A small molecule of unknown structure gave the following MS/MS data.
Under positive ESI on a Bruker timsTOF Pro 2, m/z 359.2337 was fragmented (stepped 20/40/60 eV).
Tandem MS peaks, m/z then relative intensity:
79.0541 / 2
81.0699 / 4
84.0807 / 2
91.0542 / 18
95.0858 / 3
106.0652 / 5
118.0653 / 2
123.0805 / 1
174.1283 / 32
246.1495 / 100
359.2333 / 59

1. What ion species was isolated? [M+H]+
2. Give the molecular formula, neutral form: C21H30N2O3
3. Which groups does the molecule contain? carboxylic acid; amide; tertiary amine; benzene ring; piperidine
4. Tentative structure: O=C(O)CCC1CCCN(C(C(=O)N2CCCCC2)c2ccccc2)C1
